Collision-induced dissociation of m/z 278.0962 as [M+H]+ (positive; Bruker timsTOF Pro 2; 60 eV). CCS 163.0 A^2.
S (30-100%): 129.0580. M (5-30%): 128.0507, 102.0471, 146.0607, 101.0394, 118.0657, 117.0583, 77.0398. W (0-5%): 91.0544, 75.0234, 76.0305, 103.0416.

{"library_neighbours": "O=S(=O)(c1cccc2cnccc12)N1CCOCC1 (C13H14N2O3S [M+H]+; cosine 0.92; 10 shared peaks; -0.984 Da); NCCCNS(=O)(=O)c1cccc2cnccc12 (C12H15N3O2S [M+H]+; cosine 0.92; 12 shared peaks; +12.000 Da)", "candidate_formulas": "C13H12F5N (-0.2 ppm), C13H15N3O2S (+1.5 ppm), C10H13F6NO (-4.4 ppm), C18H12FNO (-4.9 ppm); 30 CHNOPSFCl formulas within 10 ppm", "formula": "C13H15N3O2S", "precursor_ion": "C13H16N3O2S+", "fragments": "129.0580 C9H7N+, 128.0507 C9H6N+, 77.0398 C6H5+", "diagnostic_ions": "77.0398 = phenyl", "smiles": "C1CC(N)CN1S(=O)(=O)c1cccc2cnccc12"}
